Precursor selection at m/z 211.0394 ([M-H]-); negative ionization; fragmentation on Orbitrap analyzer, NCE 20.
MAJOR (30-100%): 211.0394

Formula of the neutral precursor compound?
C13H8O3
